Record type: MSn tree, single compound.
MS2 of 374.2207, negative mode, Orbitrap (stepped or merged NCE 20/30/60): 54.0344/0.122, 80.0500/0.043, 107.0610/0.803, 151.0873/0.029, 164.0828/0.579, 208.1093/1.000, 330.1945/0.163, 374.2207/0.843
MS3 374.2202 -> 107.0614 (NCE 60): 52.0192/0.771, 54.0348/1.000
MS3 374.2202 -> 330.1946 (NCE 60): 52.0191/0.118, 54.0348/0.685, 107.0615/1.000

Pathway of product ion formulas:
C19H28N5O3- -(C13H21N3O3)-> C6H7N2-
C19H28N5O3- -(C2H4O)-> C17H24N5O2-
1. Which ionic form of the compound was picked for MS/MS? [M-H]-
2. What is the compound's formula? C19H29N5O3
3. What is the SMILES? COCCn1nc(C)c(CN(C)C(=O)c2n[nH]c3c2CC(C)OC3C)c1C
